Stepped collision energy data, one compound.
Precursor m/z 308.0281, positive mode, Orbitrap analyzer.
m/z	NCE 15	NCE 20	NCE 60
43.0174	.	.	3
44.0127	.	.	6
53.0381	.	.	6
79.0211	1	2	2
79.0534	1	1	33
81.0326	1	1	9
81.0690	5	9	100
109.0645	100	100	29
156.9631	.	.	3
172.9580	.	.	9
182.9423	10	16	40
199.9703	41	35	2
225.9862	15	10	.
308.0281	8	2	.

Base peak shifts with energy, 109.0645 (C7H9O+) first, then 81.0690 (C6H9+) at the top of the ramp.
{"adduct": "[M+H]+", "formula": "C14H14BrNO2", "smiles": "CC(Cc1ccoc1)NC(=O)c1cccc(Br)c1"}
